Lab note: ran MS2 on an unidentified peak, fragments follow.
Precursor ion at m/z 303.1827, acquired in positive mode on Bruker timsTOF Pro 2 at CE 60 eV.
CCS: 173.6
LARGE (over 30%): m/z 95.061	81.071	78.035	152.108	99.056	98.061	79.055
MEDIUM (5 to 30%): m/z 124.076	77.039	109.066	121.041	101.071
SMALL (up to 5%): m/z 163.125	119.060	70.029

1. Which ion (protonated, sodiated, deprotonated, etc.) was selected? [M+H]+
2. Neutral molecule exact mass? 302.1743
3. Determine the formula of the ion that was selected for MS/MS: C16H23N4O2+
4. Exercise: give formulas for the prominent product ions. 152.108 C9H14NO+, 124.076 C7H10NO+, 99.056 C4H7N2O+, 98.061 C5H8NO+, 95.061 C5H7N2+, 81.071 C6H9+, 79.055 C6H7+, 78.035 C5H4N+
5. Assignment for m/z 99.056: C4H7N2O+
6. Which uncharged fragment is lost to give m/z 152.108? C7H9N3O
7. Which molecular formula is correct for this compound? C16H22N4O2
8. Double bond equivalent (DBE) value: 8
9. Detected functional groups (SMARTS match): amide, lactam, pyridine, piperazine
10. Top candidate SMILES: C1(C(=O)N2CCNC(=O)C2)CCC(Nc2ccccn2)CC1
